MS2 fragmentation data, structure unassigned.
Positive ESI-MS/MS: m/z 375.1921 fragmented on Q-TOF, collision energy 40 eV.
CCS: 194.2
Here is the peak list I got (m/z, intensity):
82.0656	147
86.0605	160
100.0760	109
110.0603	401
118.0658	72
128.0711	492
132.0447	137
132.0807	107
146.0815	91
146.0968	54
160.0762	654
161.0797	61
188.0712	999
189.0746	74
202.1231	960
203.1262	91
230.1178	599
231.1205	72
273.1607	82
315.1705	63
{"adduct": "[M+H]+", "formula": "C20H26N2O5", "smiles": "CC(C)c1ccc(N2CCC(C(=O)N3CCOC(CC(=O)O)C3)C2=O)cc1"}
